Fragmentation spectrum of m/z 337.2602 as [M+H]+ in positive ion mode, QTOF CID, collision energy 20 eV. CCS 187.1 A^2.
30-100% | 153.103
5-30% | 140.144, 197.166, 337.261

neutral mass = 336.2525
candidate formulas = C18H32N4O2 (+1.2 ppm), C16H37N2O3P (-3.7 ppm), C16H31F3N4 (+8.5 ppm), C15H36N4O2S (-8.8 ppm), C13H30F2N8 (-9.6 ppm); 13 CHNOPSFCl formulas within 10 ppm
formula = C18H32N4O2
precursor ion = C18H33N4O2+
rdbe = 5
smiles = CCc1nn(C)c(OC)c1CNC(=O)C(C(C)C)N1CCCCC1
